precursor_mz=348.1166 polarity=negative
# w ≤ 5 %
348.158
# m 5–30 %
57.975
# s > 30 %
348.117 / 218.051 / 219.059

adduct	[M-H]-
formula	C20H19N3OS
smiles	CC(c1ccccc1)N1C(=O)C(Cc2c[nH]c3ccccc23)NC1=S
instrument	Orbitrap ID-X
collision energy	NCE 20
